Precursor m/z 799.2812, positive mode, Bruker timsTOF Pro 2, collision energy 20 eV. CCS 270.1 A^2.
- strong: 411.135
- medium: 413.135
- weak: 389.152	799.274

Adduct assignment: [2M+Na]+. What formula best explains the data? C20H24N2O4S.
